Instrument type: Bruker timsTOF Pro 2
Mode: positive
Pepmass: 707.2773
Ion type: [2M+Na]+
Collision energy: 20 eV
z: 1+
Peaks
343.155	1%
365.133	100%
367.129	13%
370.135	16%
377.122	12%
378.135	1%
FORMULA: C16H26N2O2S2
PRECURSOR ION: C32H52N4NaO4S4+
